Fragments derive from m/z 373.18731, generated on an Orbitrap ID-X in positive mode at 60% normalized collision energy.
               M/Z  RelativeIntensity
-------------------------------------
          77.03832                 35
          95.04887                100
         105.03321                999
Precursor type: [M+H]+. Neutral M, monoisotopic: 372.1798. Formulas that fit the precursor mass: C11H26ClFN8O3 (0.0 ppm), C19H24N4O4 (+0.7 ppm), C12H30ClN6O3P (-1.4 ppm); 37 CHNOPSFCl formulas within 5 ppm. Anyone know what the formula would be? C19H24N4O4. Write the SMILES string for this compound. CC(C)C(NC(=O)c1ccccc1)C(=O)NCc1cc(=O)n(C)c(=O)n1C.
